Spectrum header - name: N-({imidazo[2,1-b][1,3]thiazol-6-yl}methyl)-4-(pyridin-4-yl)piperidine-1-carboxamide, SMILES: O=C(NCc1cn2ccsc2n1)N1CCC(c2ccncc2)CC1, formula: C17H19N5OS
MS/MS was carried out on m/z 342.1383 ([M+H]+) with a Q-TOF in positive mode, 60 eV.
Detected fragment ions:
80.0493 2 = C5H6N+, 110.0062 3, 111.0015 33, 117.0574 5 = C8H7N+, 118.0644 4 = C8H8N+, 130.0654 12 = C9H8N+, 137.0174 100 = C6H5N2S+, 144.0814 6 = C10H10N+, 146.0977 4 = C10H12N+, 163.1244 4 = C10H15N2+
